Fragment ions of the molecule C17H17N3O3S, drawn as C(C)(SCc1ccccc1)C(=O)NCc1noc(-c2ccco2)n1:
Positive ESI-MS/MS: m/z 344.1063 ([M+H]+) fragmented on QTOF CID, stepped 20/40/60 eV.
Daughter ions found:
[65.0390,0.02]  [91.0547,1.00]  [95.0133,0.02]  [117.0703,0.05]  [151.0582,0.07]
[166.0619,0.12]  [344.1067,0.03]
